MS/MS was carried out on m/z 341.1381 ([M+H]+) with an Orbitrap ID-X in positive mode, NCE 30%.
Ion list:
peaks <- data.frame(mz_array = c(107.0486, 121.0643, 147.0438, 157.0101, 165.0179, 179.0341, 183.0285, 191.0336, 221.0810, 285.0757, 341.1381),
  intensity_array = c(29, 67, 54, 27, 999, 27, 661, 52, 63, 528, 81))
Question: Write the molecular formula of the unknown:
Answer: C20H20O5
Question: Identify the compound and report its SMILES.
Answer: CC(C)=CCc1c(O)cc(O)c2c1OC(c1ccc(O)cc1)CC2=O
Question: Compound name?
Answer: 8-Prenylnaringenin
Question: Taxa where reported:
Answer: Humulus lupulus, Sophora tomentosa and others
